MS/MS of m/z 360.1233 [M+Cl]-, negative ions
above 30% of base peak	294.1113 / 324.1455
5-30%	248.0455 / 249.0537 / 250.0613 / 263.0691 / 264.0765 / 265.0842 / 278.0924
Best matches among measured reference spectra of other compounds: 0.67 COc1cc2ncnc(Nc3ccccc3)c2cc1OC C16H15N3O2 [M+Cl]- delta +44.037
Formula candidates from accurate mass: C17H19N5O2 (+0.1 ppm), C14H23ClF3N3 (+2.0 ppm), C12H20ClN9 (+2.7 ppm), C11H25Cl2N7 (-2.9 ppm), C12H19F4N5O (+4.1 ppm); 15 CHNOPSFCl formulas within 5 ppm
Determine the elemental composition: C17H19N5O2
Major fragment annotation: 324.1455 C17H18N5O2-; 278.0924 C16H12N3O2-; 250.0613 C14H8N3O2-; 248.0455 C14H6N3O2-
Which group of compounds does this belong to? Isoquinolines and derivatives / Isoquinoline quinones
Identified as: Pixantrone
Structural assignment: NCCNc1ccc(NCCN)c2c1C(=O)c1ccncc1C2=O
Instrument: Orbitrap ID-X, MSn scans merged into one pseudo-MS2
Collision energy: NCE 15/20/40/60 merged
